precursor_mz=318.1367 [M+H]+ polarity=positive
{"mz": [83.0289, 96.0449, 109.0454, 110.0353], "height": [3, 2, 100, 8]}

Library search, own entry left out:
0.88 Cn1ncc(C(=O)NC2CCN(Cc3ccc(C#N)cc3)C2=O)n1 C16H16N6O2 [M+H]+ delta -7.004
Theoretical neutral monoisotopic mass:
317.1288
Proposed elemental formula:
C15H16FN5O2
Label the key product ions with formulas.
110.0353 C4H4N3O+; 109.0454 C7H6F+
Seeing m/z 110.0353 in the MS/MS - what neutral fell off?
C11H13FN2O
Annotated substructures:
amide; lactam; benzene ring; aryl fluoride
Structure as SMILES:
Cn1ncc(C(=O)NC2CCN(Cc3ccc(F)cc3)C2=O)n1
Instrument:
Bruker timsTOF Pro 2
Collision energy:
40 eV
CCS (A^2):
174.9
